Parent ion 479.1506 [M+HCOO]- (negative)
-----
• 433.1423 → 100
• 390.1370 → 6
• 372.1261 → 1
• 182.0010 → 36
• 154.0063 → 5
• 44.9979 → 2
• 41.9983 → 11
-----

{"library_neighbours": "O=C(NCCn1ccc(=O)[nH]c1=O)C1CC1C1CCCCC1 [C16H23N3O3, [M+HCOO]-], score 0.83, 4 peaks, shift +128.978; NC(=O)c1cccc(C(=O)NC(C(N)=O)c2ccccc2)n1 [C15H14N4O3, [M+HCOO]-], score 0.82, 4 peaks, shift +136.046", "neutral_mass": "434.1521", "formula": "C21H24ClFN4O3", "class": "Benzene and substituted derivatives / N-phenylureas", "groups": "amide; tertiary amine; urea; benzene ring; piperazine; aryl fluoride; aryl chloride", "smiles": "N1(C(=O)COc2ccc(Cl)cc2NC(N)=O)CCN(Cc2ccc(F)cc2)CC1C", "instrument": "Orbitrap ID-X", "collision_energy": "NCE 20%"}
